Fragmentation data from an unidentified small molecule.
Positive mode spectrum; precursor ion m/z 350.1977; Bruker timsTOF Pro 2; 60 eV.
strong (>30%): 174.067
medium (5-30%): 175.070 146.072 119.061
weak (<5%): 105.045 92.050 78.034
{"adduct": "[M+H]+", "formula": "C20H23N5O", "groups": "amide; aniline nitrogen; benzene ring; piperidine; pyrazole; pyrimidine", "smiles": "n1c(C)cc(C)n2ncc(C(=O)N3CCCC(Nc4ccccc4)C3)c12"}
